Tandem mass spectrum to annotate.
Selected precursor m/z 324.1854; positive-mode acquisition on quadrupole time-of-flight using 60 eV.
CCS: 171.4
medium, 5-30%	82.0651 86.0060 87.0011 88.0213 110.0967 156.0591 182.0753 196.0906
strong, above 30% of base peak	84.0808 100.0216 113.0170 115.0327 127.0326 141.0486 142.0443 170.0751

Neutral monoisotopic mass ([M+H]+): 324.1854 - 1.0073 = 323.1781 Da
Against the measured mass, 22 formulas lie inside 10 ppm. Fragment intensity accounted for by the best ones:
C15H25N5OS +0.4 ppm, 100%
C14H27ClFN3O2 +1.7 ppm, 67%
C12H26FN5O2S -3.1 ppm, 95%
C13H30N3O2PS -4.7 ppm, 95%
Selected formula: C15H25N5OS (error +0.4 ppm, RDBE 6).
Explained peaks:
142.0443 C5H8N3S+, loss of C10H18N2O
127.0326 C5H7N2S+, loss of C10H19N3O
115.0327 C4H7N2S+, loss of C11H19N3O
113.0170 C4H5N2S+, loss of C11H21N3O
84.0808 C5H10N+, loss of C10H16N4OS
Fragment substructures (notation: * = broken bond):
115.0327 *c1nc(CC)ns1
113.0170 *c1nc(CC)ns1
Result: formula C15H25N5OS, SMILES c1(CC)nsc(N2CCCN(C(C)C(=O)NC3CC3)CC2)n1
